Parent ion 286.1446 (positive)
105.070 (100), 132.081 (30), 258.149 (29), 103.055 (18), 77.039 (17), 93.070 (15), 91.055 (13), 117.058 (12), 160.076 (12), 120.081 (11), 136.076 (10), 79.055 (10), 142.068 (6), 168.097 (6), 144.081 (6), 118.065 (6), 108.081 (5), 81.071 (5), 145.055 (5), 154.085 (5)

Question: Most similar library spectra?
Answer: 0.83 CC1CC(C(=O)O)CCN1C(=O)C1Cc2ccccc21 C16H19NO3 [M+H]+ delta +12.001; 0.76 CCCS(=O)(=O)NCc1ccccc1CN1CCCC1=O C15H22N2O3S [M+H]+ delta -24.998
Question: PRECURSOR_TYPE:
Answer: [M+H]+
Question: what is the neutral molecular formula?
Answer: C17H19NO3
Question: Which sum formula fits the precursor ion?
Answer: C17H20NO3+
Question: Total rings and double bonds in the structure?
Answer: 9
Question: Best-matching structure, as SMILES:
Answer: O=C(O)C1CC12CCN(C(=O)C1Cc3ccccc31)CC2
Question: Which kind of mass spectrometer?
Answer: Bruker timsTOF Pro 2
Question: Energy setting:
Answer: 40 eV
